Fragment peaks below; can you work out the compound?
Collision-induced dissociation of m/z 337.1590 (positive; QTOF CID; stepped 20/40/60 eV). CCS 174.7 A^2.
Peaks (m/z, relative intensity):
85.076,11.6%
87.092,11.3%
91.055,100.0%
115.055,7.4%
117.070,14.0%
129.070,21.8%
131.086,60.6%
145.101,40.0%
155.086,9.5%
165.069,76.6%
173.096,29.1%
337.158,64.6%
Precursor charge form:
[M+H]+
Which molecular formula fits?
C17H24N2O3S
2D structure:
CS(=O)(=O)N1CCN(C(=O)CC2CC2Cc2ccccc2)CC1
